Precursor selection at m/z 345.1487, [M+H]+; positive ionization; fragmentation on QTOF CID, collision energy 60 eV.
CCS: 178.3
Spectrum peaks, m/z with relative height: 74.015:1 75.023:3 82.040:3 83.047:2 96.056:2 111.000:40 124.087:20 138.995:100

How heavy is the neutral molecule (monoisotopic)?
344.1404
What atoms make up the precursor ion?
C18H22ClN4O+
For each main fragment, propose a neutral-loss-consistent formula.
138.995 C7H4ClO+; 124.087 C6H10N3+; 111.000 C6H4Cl+
Give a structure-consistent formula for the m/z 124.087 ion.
C6H10N3+
Identify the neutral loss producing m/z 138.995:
C11H18N4
Molecular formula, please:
C18H21ClN4O
Compute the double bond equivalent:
10
Substructure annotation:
amide, benzene ring, piperidine, aryl chloride
What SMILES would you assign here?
O=C(c1ccccc1Cl)N1CCCCC1c1nnc2n1CCCC2
